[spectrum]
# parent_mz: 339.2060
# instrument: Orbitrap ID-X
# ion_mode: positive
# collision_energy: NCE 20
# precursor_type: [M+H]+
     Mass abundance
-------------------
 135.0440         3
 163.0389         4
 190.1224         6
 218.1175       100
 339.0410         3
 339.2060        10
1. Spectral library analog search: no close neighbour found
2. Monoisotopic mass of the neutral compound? 338.1994
3. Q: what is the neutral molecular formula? C21H26N2O2
4. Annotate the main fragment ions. 218.1175 C13H16NO2+; 190.1224 C12H16NO+
5. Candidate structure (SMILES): Cc1cccc(NC(=O)CCCC(=O)Nc2cccc(C)c2C)c1C
